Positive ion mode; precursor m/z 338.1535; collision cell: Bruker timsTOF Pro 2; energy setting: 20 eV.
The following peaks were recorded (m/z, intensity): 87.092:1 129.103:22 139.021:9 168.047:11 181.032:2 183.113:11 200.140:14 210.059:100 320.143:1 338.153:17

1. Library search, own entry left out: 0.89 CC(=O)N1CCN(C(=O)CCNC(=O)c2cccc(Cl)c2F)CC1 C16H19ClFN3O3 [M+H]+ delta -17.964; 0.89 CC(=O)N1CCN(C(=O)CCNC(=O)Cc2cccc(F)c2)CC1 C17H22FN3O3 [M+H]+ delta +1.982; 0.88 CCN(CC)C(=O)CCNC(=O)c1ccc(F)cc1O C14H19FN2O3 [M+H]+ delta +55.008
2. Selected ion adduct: [M+H]+
3. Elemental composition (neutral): C16H23N3O3S
4. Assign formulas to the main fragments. 210.059 C10H12NO2S+; 200.140 C9H18N3O2+; 183.113 C9H15N2O2+; 168.047 C8H10NOS+; 139.021 C7H7OS+; 129.103 C6H13N2O+
5. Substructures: amide; piperazine; thiophene
6. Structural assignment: CC(=O)N1CCN(C(=O)CCNC(=O)CCc2ccsc2)CC1
